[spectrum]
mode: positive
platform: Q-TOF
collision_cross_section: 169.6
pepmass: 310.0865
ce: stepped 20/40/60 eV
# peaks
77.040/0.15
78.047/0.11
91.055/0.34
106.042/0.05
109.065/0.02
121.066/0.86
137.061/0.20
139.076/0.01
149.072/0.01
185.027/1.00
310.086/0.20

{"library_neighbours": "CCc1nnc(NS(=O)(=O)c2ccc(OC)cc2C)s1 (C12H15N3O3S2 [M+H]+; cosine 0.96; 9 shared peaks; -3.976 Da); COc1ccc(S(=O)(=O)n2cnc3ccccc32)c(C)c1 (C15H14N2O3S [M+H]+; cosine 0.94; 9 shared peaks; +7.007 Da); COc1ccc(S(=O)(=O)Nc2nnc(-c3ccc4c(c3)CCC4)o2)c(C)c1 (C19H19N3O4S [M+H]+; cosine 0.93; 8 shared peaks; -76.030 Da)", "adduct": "[M+H]+", "candidate_formulas": "C10H13F6NO3 (-2.4 ppm), C13H15N3O4S (+2.9 ppm), C8H15F4N3O3S (+7.1 ppm), C10H11N7O5 (-9.5 ppm); 57 CHNOPSFCl formulas within 10 ppm", "formula": "C13H15N3O4S", "fragments": "185.027 C8H9O3S+, 121.066 C8H9O+, 91.055 C7H7+, 78.047 C6H6+, 77.040 C6H5+", "smiles": "c1cc(S(=O)(=O)Nc2nnc(C3CC3)o2)c(C)cc1OC", "name": "N-(5-cyclopropyl-1,3,4-oxadiazol-2-yl)-4-methoxy-2-methylbenzene-1-sulfonamide"}
